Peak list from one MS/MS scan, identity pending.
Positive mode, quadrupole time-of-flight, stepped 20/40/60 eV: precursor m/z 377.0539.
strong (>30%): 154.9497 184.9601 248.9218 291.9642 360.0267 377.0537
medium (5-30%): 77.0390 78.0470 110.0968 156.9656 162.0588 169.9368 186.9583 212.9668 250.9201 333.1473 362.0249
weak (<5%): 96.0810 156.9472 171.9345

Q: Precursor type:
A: [M+H]+
Q: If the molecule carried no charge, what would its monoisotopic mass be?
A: 376.0456
Q: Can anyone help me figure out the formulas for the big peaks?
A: 360.0267 C14H19BrNO3S+, 248.9218 C7H6BrO3S+, 184.9601 C7H6BrO+
Q: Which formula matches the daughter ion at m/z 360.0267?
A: C14H19BrNO3S+
Q: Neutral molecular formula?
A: C14H21BrN2O3S
Q: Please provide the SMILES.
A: COc1cc(S(=O)(=O)N2CCCC(C(C)N)C2)ccc1Br
Q: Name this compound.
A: 1-[1-(4-bromo-3-methoxybenzenesulfonyl)piperidin-3-yl]ethan-1-amine
